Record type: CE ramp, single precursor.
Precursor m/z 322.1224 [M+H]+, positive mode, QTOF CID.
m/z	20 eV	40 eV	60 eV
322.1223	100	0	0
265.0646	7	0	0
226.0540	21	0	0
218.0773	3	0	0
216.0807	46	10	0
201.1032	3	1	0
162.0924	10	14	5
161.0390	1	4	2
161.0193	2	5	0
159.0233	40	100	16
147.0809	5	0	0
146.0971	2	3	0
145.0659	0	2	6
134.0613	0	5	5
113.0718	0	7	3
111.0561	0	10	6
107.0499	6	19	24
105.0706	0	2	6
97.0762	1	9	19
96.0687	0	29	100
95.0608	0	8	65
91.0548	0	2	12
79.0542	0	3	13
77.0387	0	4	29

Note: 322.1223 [C15H20N3O3S+] is the top peak at low CE, replaced by 96.0687 [C5H8N2+] once the energy is high.
{"fragments": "226.0540 C10H12NO3S+, 216.0807 C8H14N3O2S+, 162.0924 C10H12NO+, 107.0499 C7H7O+, 97.0762 C5H9N2+, 96.0687 C5H8N2+, 95.0608 C5H7N2+, 91.0548 C7H7+", "formula": "C15H19N3O3S", "smiles": "Cc1c(S(=O)(=O)N2Cc3ccccc3OC(C)C2)cnn1C", "name": "4-[(1,5-dimethyl-1H-pyrazol-4-yl)sulfonyl]-2-methyl-2,3,4,5-tetrahydro-1,4-benzoxazepine"}
